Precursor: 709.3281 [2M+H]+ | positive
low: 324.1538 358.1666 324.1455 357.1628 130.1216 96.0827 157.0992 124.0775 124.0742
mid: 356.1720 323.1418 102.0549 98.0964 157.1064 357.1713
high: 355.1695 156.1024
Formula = C17H26N2O4S
Groups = sulfone, methoxy, urea, benzene ring
Smiles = C(C)S(=O)(=O)c1ccc(CNC(=O)N2CCCC(OC)CC2)cc1
Instrument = Bruker timsTOF Pro 2
Collision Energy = stepped 20/40/60 eV
Ccs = 256.4
